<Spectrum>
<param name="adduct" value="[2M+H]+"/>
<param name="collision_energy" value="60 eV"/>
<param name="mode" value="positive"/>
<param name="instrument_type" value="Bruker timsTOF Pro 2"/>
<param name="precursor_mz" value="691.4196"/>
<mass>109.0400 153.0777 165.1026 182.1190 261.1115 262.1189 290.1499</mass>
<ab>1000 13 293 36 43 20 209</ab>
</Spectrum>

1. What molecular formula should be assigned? C19H27N3O3
2. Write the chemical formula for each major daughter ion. 290.1499 C15H20N3O3+, 182.1190 C10H16NO2+, 165.1026 C9H13N2O+, 109.0400 C5H5N2O+
3. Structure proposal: O(CC)c1ccc(OCC)cc1NC(=O)c1cnn(C(C)(C)C)c1C
